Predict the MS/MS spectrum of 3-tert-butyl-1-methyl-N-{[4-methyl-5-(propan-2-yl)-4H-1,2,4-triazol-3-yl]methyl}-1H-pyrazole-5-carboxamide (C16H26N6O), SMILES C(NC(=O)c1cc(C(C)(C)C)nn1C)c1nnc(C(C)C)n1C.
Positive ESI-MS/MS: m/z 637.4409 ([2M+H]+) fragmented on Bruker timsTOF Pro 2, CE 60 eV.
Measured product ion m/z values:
MAJOR (above 30% of base peak): 319.2243. MODERATE (5-30%): 138.1031, 165.1029. MINOR (below 5%): 126.1025, 181.1087.
